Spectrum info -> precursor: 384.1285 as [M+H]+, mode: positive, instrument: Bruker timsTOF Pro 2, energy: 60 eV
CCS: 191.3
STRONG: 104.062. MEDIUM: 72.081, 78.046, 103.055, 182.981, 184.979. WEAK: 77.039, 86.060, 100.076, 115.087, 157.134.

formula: C17H26BrN3O2
groups: amide; tertiary amine; benzene ring; aryl bromide
smiles: CCN(CC(=O)NC(C)C)CC(=O)NC(C)c1ccc(Br)cc1
